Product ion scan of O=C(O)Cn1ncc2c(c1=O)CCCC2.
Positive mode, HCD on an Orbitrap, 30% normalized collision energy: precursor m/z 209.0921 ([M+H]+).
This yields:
High: 163.0865 [C9H11N2O+]
Mid: 181.0972 [C9H13N2O2+], 191.0816 [C10H11N2O2+]
Low: 135.0917 [C8H11N2+], 209.0922 [C10H13N2O3+]
